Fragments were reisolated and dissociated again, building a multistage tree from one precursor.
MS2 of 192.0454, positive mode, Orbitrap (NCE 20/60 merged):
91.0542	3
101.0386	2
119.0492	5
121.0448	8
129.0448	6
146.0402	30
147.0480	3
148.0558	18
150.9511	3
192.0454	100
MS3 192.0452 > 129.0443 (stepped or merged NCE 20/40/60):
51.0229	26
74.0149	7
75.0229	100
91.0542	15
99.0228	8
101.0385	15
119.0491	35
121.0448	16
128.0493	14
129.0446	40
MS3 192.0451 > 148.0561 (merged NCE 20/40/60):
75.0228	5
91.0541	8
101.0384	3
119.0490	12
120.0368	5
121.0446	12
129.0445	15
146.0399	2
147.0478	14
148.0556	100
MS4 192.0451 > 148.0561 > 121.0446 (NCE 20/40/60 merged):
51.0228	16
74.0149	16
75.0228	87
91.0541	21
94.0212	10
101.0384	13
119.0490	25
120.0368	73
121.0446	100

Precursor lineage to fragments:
C10H7FNO2+ -(CO2)-> C9H7FN+ -(CHN)-> C8H6F+
Adduct	[M+H]+
Formula	C10H6FNO2
Smiles	O=C(O)c1cc(F)cc2ccncc12
